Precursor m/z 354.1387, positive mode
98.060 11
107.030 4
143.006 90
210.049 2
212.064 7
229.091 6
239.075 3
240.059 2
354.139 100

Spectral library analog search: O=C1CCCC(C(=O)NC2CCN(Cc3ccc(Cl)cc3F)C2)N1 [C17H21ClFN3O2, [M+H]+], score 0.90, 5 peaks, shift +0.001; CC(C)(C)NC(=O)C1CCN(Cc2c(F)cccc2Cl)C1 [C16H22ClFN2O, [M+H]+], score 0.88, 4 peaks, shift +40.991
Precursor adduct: [M+H]+
Elemental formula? C17H21ClFN3O2
Formula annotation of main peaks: 239.075 C12H13ClFN2+, 229.091 C11H15ClFN2+, 212.064 C11H12ClFN+, 143.006 C7H5ClF+, 107.030 C7H4F+, 98.060 C5H8NO+
Structure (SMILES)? O=C1CCCC(C(=O)NC2CCN(Cc3cc(F)ccc3Cl)C2)N1
MS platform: Bruker timsTOF Pro 2
CE: stepped 20/40/60 eV
Collision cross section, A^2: 185.1
